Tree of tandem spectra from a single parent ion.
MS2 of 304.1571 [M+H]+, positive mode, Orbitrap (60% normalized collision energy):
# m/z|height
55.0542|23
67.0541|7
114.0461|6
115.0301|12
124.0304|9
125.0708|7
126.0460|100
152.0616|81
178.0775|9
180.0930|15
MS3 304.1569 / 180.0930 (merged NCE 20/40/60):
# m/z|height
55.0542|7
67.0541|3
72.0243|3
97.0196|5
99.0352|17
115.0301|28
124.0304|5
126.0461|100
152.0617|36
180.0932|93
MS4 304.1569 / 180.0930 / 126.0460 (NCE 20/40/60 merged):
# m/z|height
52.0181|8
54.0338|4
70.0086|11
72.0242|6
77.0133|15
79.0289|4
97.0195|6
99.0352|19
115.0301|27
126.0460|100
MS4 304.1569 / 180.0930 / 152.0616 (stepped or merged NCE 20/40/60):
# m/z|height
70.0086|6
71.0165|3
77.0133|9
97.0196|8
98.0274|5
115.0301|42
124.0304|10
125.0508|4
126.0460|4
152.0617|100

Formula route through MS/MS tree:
C15H19FN5O+, minus C6H8N2O gives C9H11FN3+, minus C4H6 gives C5H5FN3+
C15H19FN5O+, minus C6H8N2O gives C9H11FN3+, minus C2H4 gives C7H7FN3+
FORMULA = C15H18FN5O
SMILES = c1(F)cnc(N2CCC(Oc3ncc(CC)cn3)CC2)nc1
